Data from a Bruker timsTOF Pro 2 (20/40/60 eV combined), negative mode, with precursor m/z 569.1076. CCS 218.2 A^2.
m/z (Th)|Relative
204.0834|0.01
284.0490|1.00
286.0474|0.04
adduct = [2M-H]-
formula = C13H13ClFNO3
fragments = 284.0490 C13H12ClFNO3-
smiles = Cc1cc(C(=O)N2CCCC2C(=O)O)c(Cl)cc1F
name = (2R)-1-(2-chloro-4-fluoro-5-methylbenzoyl)pyrrolidine-2-carboxylic acid
